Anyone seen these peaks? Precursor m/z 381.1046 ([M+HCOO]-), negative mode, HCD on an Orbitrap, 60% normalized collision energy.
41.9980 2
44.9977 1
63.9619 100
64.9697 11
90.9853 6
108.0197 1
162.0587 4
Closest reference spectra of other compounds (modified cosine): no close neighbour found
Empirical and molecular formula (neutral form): C12H18F2N4O3S
Give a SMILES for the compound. CC1CCN(C(=O)Nc2cnn(CC(F)F)c2)CCS1(=O)=O
Which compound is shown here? N-[1-(2,2-difluoroethyl)-1H-pyrazol-4-yl]-7-methyl-1,1-dioxo-1lambda6,4-thiazepane-4-carboxamide
